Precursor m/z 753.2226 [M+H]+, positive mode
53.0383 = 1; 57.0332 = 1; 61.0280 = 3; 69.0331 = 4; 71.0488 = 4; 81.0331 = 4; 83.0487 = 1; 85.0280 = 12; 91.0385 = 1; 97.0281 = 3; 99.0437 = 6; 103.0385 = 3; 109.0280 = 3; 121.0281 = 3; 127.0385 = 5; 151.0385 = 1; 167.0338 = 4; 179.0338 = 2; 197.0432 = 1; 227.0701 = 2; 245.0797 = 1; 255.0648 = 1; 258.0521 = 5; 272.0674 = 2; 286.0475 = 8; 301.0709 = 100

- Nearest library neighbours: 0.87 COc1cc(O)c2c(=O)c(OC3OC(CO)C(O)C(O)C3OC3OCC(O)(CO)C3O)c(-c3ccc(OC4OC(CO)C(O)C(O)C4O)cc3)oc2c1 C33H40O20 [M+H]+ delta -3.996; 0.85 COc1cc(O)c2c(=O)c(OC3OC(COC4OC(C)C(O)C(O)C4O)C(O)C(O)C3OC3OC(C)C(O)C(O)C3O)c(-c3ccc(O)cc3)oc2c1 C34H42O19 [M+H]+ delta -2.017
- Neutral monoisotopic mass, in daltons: 752.2164
- What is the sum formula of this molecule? C34H40O19
- Which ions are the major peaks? 301.0709 C16H13O6+, 286.0475 C15H10O6+, 258.0521 C14H10O5+, 127.0385 C6H7O3+, 99.0437 C5H7O2+, 85.0280 C4H5O2+, 71.0488 C4H7O+, 69.0331 C4H5O+
- Enter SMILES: COc1cc(O)c2c(=O)c(OC3OC(COC(=O)CC(C)(O)CC(=O)O)C(OC4OC(C)C(O)C(O)C4O)C(O)C3O)c(-c3ccc(O)cc3)oc2c1
- Instrument: Orbitrap ID-X
- Energy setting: NCE 60%
